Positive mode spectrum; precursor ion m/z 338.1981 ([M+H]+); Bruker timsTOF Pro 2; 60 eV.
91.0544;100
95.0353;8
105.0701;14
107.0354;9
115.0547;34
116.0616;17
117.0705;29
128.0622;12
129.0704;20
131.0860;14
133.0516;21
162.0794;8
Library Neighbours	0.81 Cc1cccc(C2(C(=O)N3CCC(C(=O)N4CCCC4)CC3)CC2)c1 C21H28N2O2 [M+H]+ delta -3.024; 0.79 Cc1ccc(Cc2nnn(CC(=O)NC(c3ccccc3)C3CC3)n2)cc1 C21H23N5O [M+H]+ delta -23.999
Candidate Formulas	C16H32FNOS2 (-0.3 ppm), C19H23N5O (+1.7 ppm), C17H28N3O2P (-3.2 ppm), C13H28ClN5O3 (+8.2 ppm), C16H33ClNO2P (-8.7 ppm); 23 CHNOPSFCl formulas within 10 ppm
Formula	C19H23N5O
Fragments	133.0516 C6H5N4+; 129.0704 C10H9+; 117.0705 C9H9+; 115.0547 C9H7+; 91.0544 C7H7+
Diagnostic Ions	91.0544 = benzyl/tropylium
Groups	methoxy, benzene ring, pyrimidine
Smiles	COCc1cc(N2CCCC(c3ccccc3)CC2)n2ncnc2n1
